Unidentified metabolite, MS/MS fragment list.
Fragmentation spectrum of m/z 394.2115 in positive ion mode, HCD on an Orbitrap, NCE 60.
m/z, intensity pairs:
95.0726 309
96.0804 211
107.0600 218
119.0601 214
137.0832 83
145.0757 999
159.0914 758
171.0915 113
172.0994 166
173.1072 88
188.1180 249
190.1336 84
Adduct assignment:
[M+H]+
So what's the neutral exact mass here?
393.2052
Give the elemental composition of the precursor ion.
C23H28N3O3+
Fragment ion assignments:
188.1180 C11H14N3+, 159.0914 C10H11N2+, 145.0757 C9H9N2+, 107.0600 C6H7N2+, 95.0726 C6H9N+
Can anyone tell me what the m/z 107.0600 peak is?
C6H7N2+
Fragment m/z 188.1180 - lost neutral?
C12H14O3
Write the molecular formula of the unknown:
C23H27N3O3
Degrees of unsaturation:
12
Functional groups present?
amide; benzene ring; pyridine; pyrrolidine
Structure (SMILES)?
CC1(C)Cc2cccc(OCC(=O)N3CCC4CN(c5ccccn5)CC43)c2O1
